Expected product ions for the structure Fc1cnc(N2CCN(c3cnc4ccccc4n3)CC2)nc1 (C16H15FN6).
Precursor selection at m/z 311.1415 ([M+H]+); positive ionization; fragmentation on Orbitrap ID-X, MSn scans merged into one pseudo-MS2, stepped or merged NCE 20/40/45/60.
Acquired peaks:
# tall (>30%)
140.062; 172.087; 311.141
# medium (5-30%)
98.040; 113.051; 114.046; 115.030 [C7H3N2+]; 129.045; 130.040; 145.076; 147.055
# short (<5%)
120.044
